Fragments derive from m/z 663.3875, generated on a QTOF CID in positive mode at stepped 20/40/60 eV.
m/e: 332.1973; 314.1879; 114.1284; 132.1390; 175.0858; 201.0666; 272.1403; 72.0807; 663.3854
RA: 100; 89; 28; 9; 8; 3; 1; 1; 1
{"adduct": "[2M+H]+", "formula": "C18H25N3O3", "smiles": "CC(C)N(CC(C)(C)O)C(=O)NCc1cc(=O)[nH]c2ccccc12"}
